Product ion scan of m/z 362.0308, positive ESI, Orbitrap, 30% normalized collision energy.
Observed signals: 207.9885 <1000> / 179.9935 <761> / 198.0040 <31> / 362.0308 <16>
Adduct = [M+H]+
Formula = C17H12FNO3S2
Smiles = O=C(CSc1nc2ccccc2s1)OCC(=O)c1ccc(F)cc1
